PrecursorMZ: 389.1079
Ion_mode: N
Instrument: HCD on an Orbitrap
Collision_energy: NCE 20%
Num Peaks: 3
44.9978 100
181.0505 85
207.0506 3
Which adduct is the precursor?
[M+HCOO]-
Determine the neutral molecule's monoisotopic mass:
344.1107
Give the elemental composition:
C15H20O9
Loss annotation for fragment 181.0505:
C7H12O7
Chemical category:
Phenylpropanoids and polyketides / Tannins
Which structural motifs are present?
ester, alcohol, methoxy, glycoside, benzene ring
Name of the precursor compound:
Methyl vanillate glucoside
Structure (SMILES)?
c1c(C(=O)OC)ccc(OC2OC(CO)C(O)C(O)C2O)c1OC
